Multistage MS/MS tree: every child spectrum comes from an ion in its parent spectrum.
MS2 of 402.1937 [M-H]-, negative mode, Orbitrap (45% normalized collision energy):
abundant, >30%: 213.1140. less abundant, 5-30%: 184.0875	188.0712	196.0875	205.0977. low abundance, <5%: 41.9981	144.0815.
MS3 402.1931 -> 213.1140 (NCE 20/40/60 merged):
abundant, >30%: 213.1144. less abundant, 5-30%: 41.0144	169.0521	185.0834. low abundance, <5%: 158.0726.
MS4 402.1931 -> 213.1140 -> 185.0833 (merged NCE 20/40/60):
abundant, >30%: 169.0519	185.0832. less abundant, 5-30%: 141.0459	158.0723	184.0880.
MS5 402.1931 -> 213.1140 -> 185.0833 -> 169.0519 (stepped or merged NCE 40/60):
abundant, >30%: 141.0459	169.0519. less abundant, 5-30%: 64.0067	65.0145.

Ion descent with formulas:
C23H24N5O2- -(C11H11NO2)-> C12H13N4- -(C2H4)-> C10H9N4- -(CH4)-> C9H5N4-
{"formula": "C23H25N5O2", "smiles": "Cc1cc(C)cc(C(=O)NCC(=O)N2CCCC2c2nc(-c3ccccc3)n[nH]2)c1"}
